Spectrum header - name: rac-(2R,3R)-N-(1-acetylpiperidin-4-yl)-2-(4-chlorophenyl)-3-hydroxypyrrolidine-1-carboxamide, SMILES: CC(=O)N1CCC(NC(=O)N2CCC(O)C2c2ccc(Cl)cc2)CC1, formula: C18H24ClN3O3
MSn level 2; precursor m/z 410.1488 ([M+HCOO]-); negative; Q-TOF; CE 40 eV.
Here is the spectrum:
96.045 3 C5H6NO-
108.045 3 C6H6NO-
111.000 14 C6H4Cl-
111.056 11 C5H7N2O-
125.072 49 C6H9N2O-
138.011 24 C7H5ClN-
139.087 2 C7H11N2O-
140.026 3
141.103 24 C7H13N2O-
166.006 19 C8H5ClNO-
167.083 2 C8H11N2O2-
183.032 19 C8H8ClN2O-
266.106 32 C13H17ClN3O-
267.105 2
308.117 100 C15H19ClN3O2-
310.110 3
CCS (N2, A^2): 197.8
